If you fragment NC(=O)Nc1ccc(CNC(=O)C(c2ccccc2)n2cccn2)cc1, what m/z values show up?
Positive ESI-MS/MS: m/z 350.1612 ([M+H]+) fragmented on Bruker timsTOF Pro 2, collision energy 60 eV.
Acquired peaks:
> 77.039(7%)
> 79.054(7%)
> 106.065(100%)
> 165.070(6%)
> 180.081(2%)
> 182.096(4%)
Collision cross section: 178.6
